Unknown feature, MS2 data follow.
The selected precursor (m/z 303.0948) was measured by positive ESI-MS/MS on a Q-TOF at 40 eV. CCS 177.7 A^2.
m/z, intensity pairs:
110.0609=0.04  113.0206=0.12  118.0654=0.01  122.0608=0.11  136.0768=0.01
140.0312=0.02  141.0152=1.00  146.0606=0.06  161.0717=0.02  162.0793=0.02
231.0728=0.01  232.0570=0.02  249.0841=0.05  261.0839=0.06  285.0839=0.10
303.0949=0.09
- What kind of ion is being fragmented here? [M+H]+
- What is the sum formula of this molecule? C16H12F2N2O2
- Structure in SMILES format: O=C1CCc2ccc(NC(=O)c3ccc(F)c(F)c3)cc2N1
